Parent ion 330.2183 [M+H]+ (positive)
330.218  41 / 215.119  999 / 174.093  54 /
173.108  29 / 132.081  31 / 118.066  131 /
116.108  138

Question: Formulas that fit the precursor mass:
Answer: C19H27N3O2 (+2.1 ppm), C13H29F2N3O4 (-4.8 ppm), C16H31N3O2S (-8.1 ppm); 19 CHNOPSFCl formulas within 10 ppm
Question: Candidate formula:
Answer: C19H27N3O2
Question: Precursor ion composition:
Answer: C19H28N3O2+
Question: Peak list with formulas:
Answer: 215.119 C13H15N2O+; 174.093 C11H12NO+; 132.081 C9H10N+; 118.066 C8H8N+; 116.108 C6H14NO+
Question: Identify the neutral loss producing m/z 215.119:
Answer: C6H13NO
Question: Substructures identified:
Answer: alcohol; tertiary amine; aniline nitrogen; benzene ring; piperidine
Question: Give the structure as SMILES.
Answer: Cc1noc(C)c1CNc1ccccc1CN1CCC(CO)CC1
Question: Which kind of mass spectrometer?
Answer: Bruker timsTOF Pro 2
Question: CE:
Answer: 20 eV
Question: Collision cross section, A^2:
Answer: 176.1
